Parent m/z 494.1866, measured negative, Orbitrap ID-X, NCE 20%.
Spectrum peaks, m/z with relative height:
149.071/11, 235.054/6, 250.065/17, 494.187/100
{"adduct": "[M-H]-", "formula": "C25H29N5O4S", "fragments": "250.065 C11H12N3O2S-, 235.054 C11H11N2O2S-", "rdbe": "14", "smiles": "CC(=O)Nc1ccc(NC(=O)C2CCN(S(=O)(=O)c3c(C)nn(-c4ccccc4)c3C)CC2)cc1", "name": "1-[(3,5-DIMETHYL-1-PHENYL-1H-PYRAZOL-4-YL)SULFONYL]-N-(4-ACETAMIDOPHENYL)PIPERIDINE-4-CARBOXAMIDE"}
